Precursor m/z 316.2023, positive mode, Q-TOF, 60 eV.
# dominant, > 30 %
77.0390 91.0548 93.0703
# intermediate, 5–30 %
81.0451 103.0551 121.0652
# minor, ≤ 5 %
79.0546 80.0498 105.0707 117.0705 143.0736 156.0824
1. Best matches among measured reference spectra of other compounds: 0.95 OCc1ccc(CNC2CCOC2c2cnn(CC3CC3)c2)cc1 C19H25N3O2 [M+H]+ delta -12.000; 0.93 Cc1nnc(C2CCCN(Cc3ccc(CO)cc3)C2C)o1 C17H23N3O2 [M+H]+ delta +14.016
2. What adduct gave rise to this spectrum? [M+H]+
3. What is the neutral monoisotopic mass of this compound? 315.1947
4. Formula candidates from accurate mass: C10H27ClFN7O (+0.2 ppm), C18H25N3O2 (+1.1 ppm), C17H30ClNO2 (-4.7 ppm), C16H24F3N3 (+8.9 ppm); 18 CHNOPSFCl formulas within 10 ppm
5. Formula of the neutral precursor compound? C18H25N3O2
6. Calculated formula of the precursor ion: C18H26N3O2+
7. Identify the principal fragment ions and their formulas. 121.0652 C8H9O+; 105.0707 C8H9+; 103.0551 C8H7+; 93.0703 C7H9+; 91.0548 C7H7+; 81.0451 C4H5N2+; 79.0546 C6H7+; 77.0390 C6H5+
8. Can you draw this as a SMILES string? CC(C)n1cc(C2OCCC2NCc2ccc(CO)cc2)cn1
